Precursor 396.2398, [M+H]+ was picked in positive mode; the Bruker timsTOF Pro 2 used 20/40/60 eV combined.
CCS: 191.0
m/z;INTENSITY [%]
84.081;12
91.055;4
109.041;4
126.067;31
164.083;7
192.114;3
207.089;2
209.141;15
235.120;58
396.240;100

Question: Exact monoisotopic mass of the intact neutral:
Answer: 395.2321
Question: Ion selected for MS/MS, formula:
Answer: C22H30N5O2+
Question: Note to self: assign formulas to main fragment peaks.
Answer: 235.120 C11H15N4O2+; 209.141 C10H17N4O+; 164.083 C8H10N3O+; 126.067 C5H8N3O+; 84.081 C5H10N+
Question: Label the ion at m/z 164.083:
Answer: C8H10N3O+
Question: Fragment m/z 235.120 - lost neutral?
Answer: C11H15N
Question: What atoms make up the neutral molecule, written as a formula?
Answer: C22H29N5O2
Question: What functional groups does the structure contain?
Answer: methoxy; aniline nitrogen; urea; benzene ring; piperidine; pyrimidine
Question: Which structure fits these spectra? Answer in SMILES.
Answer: COc1ccnc(NC2CCN(C(=O)NCC3(c4ccccc4)CCC3)CC2)n1
